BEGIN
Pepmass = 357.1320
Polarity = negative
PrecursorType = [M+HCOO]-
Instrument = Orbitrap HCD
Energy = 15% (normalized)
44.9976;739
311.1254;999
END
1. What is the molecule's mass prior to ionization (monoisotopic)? 312.1335
2. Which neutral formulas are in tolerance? C17H19F3O2 (+0.3 ppm), C15H16N6O2 (+1.0 ppm), C12H17FN6O3 (-2.6 ppm), C20H18F2O (+3.9 ppm), C14H21ClN4O2 (-4.8 ppm); 22 CHNOPSFCl formulas within 5 ppm
3. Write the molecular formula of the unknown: C15H16N6O2
4. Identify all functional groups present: imide; urea; benzene ring
5. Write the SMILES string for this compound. O=C1NCCN1C(=O)N1CC(n2cc(-c3ccccc3)nn2)C1
